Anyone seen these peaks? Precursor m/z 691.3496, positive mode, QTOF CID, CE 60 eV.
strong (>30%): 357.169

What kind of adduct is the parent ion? [2M+Na]+. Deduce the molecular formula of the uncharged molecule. C20H22N4O. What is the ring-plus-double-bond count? 12.
